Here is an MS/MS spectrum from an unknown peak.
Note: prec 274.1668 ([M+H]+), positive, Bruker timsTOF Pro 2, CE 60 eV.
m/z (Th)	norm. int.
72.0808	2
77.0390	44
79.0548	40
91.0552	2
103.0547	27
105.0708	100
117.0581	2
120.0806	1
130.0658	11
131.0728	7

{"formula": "C14H19N5O", "smiles": "Cc1ccc(Cc2nnn(CC(=O)NC(C)C)n2)cc1"}
